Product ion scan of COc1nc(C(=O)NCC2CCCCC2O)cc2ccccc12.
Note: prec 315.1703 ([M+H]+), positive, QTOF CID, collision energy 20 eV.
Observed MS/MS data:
intermediate, 5-30%: 215.082; 158.061; 95.086
dominant, >30%: 297.161; 186.056; 203.082; 315.171
